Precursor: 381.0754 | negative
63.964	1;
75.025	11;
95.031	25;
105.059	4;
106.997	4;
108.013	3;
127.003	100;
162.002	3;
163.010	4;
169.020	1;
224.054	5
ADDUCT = [M-H]-
NEUTRAL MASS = 382.0821
FORMULA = C17H19FN2O3S2
SMILES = Cc1ccc(NC(=O)CSc2ccccc2F)cc1S(=O)(=O)N(C)C
NAME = N-[3-(dimethylsulfamoyl)-4-methylphenyl]-2-[(2-fluorophenyl)sulfanyl]acetamide
INSTRUMENT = Bruker timsTOF Pro 2
COLLISION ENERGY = 60 eV
CCS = 188.1
